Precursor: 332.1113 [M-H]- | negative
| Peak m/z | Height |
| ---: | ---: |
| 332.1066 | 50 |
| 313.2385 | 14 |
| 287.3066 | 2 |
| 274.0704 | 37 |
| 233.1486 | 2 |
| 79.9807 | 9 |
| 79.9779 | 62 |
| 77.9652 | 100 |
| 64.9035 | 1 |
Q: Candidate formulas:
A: C12H23Cl2F2N3O (-0.1 ppm), C13H21ClFN5S (-1.3 ppm), C13H23N3O3S2 (+1.5 ppm), C9H25ClN5O2PS (+9.2 ppm); 61 CHNOPSFCl formulas within 10 ppm
Q: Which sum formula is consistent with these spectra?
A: C13H23N3O3S2
Q: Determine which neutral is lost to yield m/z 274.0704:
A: C3H6O
Q: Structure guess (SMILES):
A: Cc1nc(N2CCC(C(C)(C)C)C(O)C2)sc1S(N)(=O)=O
Q: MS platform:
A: Bruker timsTOF Pro 2
Q: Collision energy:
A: 40 eV
Q: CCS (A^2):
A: 192.9
